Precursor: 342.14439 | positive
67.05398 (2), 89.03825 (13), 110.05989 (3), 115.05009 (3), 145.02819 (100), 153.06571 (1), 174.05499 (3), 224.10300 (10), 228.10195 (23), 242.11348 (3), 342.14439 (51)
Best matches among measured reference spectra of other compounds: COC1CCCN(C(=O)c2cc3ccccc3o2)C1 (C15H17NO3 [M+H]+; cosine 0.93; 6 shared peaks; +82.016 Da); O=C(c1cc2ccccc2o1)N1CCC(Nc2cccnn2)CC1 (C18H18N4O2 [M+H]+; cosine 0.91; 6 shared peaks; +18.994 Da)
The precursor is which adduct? [M+H]+
Best-fit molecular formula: C18H19N3O4
Assign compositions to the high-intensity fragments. 228.10195 C14H14NO2+; 145.02819 C9H5O2+; 89.03825 C7H5+
The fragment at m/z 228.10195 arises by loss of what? C4H6N2O2
How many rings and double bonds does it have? 11
Suggested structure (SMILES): CN1C(=O)CN(C2CCN(C(=O)c3cc4ccccc4o3)CC2)C1=O
Identity: 1-[1-(1-benzofuran-2-carbonyl)piperidin-4-yl]-3-methylimidazolidine-2,4-dione
Instrument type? Orbitrap ID-X
CE: merged NCE 20/30/60
